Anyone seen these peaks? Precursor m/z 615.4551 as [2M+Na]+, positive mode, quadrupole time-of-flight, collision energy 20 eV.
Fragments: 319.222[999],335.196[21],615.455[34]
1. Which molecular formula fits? C14H28N6O
